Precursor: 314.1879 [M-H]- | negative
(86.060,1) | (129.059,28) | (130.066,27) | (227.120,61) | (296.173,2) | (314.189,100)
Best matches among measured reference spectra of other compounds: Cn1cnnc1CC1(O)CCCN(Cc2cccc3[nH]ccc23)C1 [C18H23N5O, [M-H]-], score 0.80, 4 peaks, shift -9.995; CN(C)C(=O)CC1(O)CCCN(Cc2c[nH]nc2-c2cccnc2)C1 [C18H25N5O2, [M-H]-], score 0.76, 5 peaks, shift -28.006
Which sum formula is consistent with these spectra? C18H25N3O2
Best-matching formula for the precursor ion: C18H24N3O2-
Annotate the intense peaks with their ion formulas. 227.120 C14H15N2O-; 130.066 C9H8N-; 129.059 C9H7N-
Anyone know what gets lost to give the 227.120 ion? C4H9NO
Compound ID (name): 2-{3-hydroxy-1-[(1H-indol-4-yl)methyl]piperidin-3-yl}-N,N-dimethylacetamide
Structure, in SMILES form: C1N(Cc2cccc3[nH]ccc23)CCCC1(O)CC(=O)N(C)C
Instrument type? Bruker timsTOF Pro 2
Which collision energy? 20/40/60 eV combined
Collision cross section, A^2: 170.3
